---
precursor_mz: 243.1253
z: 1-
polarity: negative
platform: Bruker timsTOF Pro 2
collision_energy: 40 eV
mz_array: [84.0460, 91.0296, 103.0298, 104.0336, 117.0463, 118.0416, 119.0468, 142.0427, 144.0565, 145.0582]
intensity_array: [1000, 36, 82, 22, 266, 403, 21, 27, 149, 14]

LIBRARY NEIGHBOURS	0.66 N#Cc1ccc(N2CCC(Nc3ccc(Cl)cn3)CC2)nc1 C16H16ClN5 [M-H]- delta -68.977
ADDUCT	[M-H]-
FORMULA	C13H16N4O
SMILES	CC(CN1CCCC1=O)Nc1ccc(C#N)nc1
